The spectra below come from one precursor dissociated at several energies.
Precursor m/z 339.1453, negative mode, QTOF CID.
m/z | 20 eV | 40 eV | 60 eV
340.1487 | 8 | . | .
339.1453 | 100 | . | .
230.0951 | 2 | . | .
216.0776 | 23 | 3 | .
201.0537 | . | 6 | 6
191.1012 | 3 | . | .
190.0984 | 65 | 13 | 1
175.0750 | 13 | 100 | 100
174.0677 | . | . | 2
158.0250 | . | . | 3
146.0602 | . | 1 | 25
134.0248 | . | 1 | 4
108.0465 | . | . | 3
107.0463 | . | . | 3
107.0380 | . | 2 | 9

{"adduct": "[M-H]-", "fragments": "216.0776 C11H10N3O2-; 190.0984 C10H12N3O-; 146.0602 C9H8NO-", "formula": "C18H20N4O3", "smiles": "COc1ccccc1NC(=O)Cc1c(C)nc2c(c1C)c(=O)[nH]n2C", "name": "N-(2-methoxyphenyl)-2-{1,4,6-trimethyl-3-oxo-1H,2H,3H-pyrazolo[3,4-b]pyridin-5-yl}acetamide"}
